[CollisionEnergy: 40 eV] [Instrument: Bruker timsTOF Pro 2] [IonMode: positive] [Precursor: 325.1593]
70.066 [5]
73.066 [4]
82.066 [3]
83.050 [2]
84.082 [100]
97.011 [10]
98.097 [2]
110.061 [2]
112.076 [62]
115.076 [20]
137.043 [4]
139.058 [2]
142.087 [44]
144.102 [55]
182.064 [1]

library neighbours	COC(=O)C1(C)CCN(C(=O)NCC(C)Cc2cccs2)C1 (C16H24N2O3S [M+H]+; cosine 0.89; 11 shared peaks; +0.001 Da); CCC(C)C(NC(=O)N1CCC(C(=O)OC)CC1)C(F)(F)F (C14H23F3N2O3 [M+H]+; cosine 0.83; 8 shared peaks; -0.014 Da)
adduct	[M+H]+
neutral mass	324.1508
candidate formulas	C16H22ClFN4 (+1.0 ppm), C13H22F6O2 (-1.2 ppm), C16H24N2O3S (+3.9 ppm); 39 CHNOPSFCl formulas within 10 ppm
formula	C16H24N2O3S
smiles	COC(=O)C1CCCN(C(=O)NCC(C)Cc2cccs2)C1
